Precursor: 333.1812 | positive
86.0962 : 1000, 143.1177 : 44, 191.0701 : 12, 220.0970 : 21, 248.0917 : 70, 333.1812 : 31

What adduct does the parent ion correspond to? [M+H]+. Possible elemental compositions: C18H24N2O4 (+1.0 ppm), C11H24N8O2S (-1.1 ppm), C19H20N6 (-3.1 ppm), C14H28F3O3P (+3.3 ppm); 18 CHNOPSFCl formulas within 5 ppm. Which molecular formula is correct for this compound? C18H24N2O4. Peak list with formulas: 248.0917 C13H14NO4+, 143.1177 C7H15N2O+, 86.0962 C5H12N+. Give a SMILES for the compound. c12cc(CCC(=O)NCC(=O)N3CCCCC3)ccc1OCCO2. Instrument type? Orbitrap ID-X. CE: NCE 15%.
